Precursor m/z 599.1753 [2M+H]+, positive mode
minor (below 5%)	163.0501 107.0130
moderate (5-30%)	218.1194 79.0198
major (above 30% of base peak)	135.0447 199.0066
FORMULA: C13H17NO5S
SMILES: O=S(=O)(NCC1(O)CCC1)c1ccc2c(c1)OCCO2
INSTRUMENT: Bruker timsTOF Pro 2
COLLISION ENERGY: 60 eV
CCS: 235.4
